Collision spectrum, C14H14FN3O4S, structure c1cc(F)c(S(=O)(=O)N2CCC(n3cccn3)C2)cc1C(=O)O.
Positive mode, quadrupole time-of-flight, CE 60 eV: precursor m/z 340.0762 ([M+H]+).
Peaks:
strong (>30%): 83.030
medium (5-30%): 99.025 111.025 [C6H4FO+] 139.020 [C7H4FO2+]
weak (<5%): 68.050 [C4H6N+] 69.045 [C3H5N2+] 93.014 [C6H2F+] 121.009 [C7H2FO+] 155.014
CCS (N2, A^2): 173.1
